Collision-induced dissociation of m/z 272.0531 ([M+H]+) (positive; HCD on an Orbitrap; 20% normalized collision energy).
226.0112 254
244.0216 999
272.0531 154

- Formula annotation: C12H8F3NO3
- Annotated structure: CCOC(=O)c1c[nH]c2c(F)c(F)c(F)cc2c1=O
